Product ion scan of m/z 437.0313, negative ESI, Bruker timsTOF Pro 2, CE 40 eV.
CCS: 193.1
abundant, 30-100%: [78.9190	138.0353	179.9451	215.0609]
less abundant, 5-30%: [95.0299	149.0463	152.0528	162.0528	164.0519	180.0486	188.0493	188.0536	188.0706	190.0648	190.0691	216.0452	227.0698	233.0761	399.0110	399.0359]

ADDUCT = [M-H]-
FRAGMENTS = 179.9451 C7H3BrN-; 95.0299 C6H4F-; 78.9190 Br-
FORMULA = C19H17BrF2N2O3
SMILES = O=C(NCc1cc(Br)ccc1F)C1CC(O)CN1C(=O)c1ccc(F)cc1
